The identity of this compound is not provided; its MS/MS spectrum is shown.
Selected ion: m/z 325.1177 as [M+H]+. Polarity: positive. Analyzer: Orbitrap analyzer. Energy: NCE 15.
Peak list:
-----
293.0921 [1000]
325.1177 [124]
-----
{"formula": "C18H16N2O4", "groups": "ester, phenol, methoxy, benzene ring, imidazole", "smiles": "COC(=O)c1ncn(-c2ccc(OC)cc2)c1-c1ccccc1O"}
